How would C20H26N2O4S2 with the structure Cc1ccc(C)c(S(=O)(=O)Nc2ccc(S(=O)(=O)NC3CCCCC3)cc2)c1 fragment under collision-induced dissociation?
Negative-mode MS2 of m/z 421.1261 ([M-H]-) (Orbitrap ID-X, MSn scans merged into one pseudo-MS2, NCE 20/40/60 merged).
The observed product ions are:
41.998 [0.50] 63.962 [0.17] 91.043 [0.23] 94.030 [1.00] 103.055 [0.21] 122.025 [0.52] 167.017 [0.16] 169.033 [0.16] 196.113 [0.12] 259.067 [0.38] 260.075 [0.52] 421.126 [0.51]
